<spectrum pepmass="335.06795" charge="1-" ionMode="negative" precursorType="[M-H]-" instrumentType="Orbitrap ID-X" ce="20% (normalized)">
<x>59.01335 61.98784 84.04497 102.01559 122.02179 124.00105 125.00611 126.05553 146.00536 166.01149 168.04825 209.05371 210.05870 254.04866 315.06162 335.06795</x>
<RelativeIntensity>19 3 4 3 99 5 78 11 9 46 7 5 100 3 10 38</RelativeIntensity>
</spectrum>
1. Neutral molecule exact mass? 336.0755
2. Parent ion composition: C13H14F3N2O3S-
3. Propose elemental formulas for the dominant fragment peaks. 210.05870 C10H12NO2S-; 126.05553 C6H8NO2-; 122.02179 C4H3F3N-
4. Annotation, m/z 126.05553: C6H8NO2-
5. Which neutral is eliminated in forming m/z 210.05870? C3H2F3NO
6. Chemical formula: C13H15F3N2O3S
7. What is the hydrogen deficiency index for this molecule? 6
8. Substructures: amide; morpholine; thiophene; trifluoromethyl
9. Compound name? 3-oxo-3-[2-(thiophen-2-yl)morpholin-4-yl]-N-(2,2,2-trifluoroethyl)propanamide
10. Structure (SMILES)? O=C(CC(=O)N1CCOC(c2cccs2)C1)NCC(F)(F)F
